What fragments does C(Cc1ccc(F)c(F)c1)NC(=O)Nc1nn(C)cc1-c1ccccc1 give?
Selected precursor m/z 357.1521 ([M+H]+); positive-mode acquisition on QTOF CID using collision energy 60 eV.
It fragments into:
- Mid-size peaks (5–30 %): 117.0580; 91.0548; 167.0487; 157.0771; 182.0722; 200.0830 [C11H10N3O+]; 155.0610; 115.0368 [C6H5F2+]
- Big peaks (> 30 %): 141.0510 [C8H7F2+]; 101.0392; 130.0654; 121.0457
